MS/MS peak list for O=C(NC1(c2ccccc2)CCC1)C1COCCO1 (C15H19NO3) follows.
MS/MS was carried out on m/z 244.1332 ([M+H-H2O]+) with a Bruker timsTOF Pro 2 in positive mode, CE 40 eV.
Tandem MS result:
69.0328 2 "C4H5O+", 91.0546 68 "C7H7+", 105.0703 6 "C8H9+", 115.0545 6 "C9H7+", 116.0624 15 "C9H8+", 129.0702 17 "C10H9+", 131.0857 100 "C10H11+"
CCS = 153.5
